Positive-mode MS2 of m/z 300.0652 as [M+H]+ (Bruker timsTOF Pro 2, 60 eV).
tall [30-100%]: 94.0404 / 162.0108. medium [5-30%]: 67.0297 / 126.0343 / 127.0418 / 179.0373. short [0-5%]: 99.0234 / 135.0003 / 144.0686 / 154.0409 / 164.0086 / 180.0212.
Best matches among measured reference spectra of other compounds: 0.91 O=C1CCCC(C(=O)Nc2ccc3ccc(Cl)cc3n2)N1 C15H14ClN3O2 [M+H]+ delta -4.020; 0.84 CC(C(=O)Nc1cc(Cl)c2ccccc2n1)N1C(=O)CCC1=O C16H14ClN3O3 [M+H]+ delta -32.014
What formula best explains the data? C14H10ClN5O
Connectivity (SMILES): Nc1nccnc1C(=O)Nc1ccc2c(Cl)cccc2n1
